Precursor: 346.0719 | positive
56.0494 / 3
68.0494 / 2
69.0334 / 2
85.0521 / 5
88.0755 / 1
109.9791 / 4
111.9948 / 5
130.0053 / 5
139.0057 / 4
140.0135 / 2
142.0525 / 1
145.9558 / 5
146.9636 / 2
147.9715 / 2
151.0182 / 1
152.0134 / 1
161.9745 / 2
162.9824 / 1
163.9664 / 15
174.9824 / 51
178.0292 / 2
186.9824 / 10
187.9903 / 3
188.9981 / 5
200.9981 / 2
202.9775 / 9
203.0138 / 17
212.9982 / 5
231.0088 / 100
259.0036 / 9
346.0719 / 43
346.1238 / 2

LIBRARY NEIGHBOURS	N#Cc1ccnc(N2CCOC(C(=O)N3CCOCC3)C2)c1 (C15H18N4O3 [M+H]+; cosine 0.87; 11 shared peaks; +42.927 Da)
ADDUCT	[M+H]+
FORMULA	C14H17Cl2N3O3
PRECURSOR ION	C14H18Cl2N3O3+
FRAGMENTS	231.0088 C9H9Cl2N2O+, 203.0138 C8H9Cl2N2+, 174.9824 C6H5Cl2N2+
SMILES	c1(N2CCOC(C(=O)N3CCOCC3)C2)ncc(Cl)cc1Cl
INSTRUMENT	Orbitrap ID-X, MSn scans merged into one pseudo-MS2
COLLISION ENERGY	NCE 20/30/40/60 merged
